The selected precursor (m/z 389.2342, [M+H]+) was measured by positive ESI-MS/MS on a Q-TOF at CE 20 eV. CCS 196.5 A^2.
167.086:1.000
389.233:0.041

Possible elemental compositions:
C24H28N4O (+1.6 ppm), C11H30F2N10OS (-6.1 ppm), C14H31F3N6OS (+9.6 ppm); 54 CHNOPSFCl formulas within 10 ppm
Formula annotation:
C24H28N4O
Assigned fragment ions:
167.086 C13H11+
Structural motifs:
tertiary amine, benzene ring, piperazine
What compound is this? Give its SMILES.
c1ccc(C(c2ccccc2)N2CCN(Cc3nnc(C4CCC4)o3)CC2)cc1
